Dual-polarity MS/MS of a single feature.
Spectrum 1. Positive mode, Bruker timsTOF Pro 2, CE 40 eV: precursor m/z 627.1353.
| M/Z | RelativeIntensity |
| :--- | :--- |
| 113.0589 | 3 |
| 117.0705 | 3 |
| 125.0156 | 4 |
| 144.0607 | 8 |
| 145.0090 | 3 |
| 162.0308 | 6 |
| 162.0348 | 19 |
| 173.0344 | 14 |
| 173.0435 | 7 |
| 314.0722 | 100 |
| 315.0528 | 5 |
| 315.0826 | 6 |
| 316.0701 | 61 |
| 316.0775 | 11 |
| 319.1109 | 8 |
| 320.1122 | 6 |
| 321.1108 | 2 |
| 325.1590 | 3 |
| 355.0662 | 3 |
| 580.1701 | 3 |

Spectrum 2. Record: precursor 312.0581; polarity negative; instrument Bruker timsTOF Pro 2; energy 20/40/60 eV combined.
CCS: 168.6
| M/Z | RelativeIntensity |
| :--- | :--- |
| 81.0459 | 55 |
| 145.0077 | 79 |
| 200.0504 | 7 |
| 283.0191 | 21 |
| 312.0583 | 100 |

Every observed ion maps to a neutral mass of 313.0640 from 627.1353 as [2M+H]+; 313.0654 from 312.0581 as [M-H]-.
MolecularFormula: C13H16ClN3O2S. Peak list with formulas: from the [2M+H]+ precursor, 314.0722 C13H17ClN3O2S+, 144.0607 C5H10N3S+, 125.0156 C7H6Cl+, 117.0705 C9H9+. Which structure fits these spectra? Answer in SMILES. N(C(CC)c1cccc(Cl)c1)S(=O)(=O)c1cnn(C)c1. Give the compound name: N-[1-(3-chlorophenyl)propyl]-1-methyl-1H-pyrazole-4-sulfonamide.
